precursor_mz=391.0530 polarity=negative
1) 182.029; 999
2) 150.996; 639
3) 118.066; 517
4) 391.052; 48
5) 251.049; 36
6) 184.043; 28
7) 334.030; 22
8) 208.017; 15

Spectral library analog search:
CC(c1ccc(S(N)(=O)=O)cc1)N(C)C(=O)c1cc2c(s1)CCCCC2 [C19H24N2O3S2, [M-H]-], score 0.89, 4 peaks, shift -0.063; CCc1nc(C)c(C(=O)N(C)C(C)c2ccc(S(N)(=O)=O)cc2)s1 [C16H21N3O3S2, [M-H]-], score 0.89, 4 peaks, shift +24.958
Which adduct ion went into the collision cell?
[M-H]-
Formula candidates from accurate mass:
C18H17ClN2O4S (+1.3 ppm), C21H10F2N2O4 (-1.5 ppm), C21H14Cl2N4 (+1.8 ppm), C11H20Cl2FN4O4P (+5.0 ppm), C13H23ClFO6PS (-5.8 ppm); 224 CHNOPSFCl formulas within 10 ppm
Molecular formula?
C18H17ClN2O4S
Which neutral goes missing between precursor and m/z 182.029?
C10H8ClNO2
Structure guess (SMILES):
CC(c1ccc(S(N)(=O)=O)cc1)N(C)C(=O)c1cc2cc(Cl)ccc2o1
MS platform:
Bruker timsTOF Pro 2
CE:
40 eV
Collision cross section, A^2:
203.3
